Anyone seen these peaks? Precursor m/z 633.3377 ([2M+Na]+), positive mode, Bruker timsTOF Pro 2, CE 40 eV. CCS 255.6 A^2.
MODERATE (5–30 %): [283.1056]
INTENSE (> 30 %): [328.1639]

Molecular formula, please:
C16H23N3O3
Key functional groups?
amide, alcohol, urea, benzene ring, pyrrolidine
Candidate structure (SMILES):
CN(C)C(=O)Nc1cccc(C(=O)N2CC(O)C(C)(C)C2)c1
Assigned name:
1-[3-(4-hydroxy-3,3-dimethylpyrrolidine-1-carbonyl)phenyl]-3,3-dimethylurea
